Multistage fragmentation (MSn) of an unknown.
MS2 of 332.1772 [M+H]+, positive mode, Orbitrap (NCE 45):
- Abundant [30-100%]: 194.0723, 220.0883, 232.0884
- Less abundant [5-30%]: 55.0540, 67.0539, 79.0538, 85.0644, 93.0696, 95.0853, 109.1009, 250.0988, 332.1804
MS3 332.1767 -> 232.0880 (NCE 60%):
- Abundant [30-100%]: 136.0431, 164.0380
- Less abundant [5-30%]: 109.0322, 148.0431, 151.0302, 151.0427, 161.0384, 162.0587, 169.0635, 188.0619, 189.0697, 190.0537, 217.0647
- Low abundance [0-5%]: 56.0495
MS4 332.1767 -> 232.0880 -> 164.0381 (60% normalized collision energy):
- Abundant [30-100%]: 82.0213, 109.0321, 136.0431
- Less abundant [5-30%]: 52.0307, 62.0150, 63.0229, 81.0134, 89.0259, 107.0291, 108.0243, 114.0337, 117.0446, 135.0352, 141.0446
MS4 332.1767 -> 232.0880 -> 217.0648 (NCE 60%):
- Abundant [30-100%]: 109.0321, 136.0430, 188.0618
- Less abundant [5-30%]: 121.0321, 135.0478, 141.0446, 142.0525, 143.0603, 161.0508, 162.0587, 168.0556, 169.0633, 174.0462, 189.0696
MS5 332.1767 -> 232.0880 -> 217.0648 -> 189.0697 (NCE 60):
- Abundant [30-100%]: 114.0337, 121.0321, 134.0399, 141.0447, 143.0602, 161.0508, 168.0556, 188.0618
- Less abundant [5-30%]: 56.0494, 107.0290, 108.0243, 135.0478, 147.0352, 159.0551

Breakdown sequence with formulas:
C18H23FN3O2+ -(C6H12O)-> C12H11FN3O+ -(C4H6N)-> C8H5FN2O+
C18H23FN3O2+ -(C6H12O)-> C12H11FN3O+ -(CH3)-> C11H8FN3O+ -(CO)-> C10H8FN3+
Question: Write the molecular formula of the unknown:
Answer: C18H22FN3O2
Question: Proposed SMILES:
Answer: COc1ccc2c(NC3CCOC4(CCCC4)C3)ncnc2c1F
